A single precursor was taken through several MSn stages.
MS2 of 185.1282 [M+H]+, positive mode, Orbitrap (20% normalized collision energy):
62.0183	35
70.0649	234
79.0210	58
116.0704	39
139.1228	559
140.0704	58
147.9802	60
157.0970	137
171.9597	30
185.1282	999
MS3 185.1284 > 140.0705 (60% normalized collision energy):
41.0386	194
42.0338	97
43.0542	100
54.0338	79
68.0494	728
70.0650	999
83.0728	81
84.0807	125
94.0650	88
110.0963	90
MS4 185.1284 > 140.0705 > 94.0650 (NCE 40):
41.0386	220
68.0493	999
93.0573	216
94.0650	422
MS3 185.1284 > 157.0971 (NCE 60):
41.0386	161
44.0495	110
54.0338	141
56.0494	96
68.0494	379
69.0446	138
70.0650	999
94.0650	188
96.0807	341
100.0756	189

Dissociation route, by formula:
C9H17N2O2+ -(C2H7N)-> C7H10NO2+ -(CH2O2)-> C6H8N+
C9H17N2O2+ -(C2H4)-> C7H13N2O2+
Top-ranked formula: C9H16N2O2
2D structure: O=C(O)C1CCCN1C1CCNC1
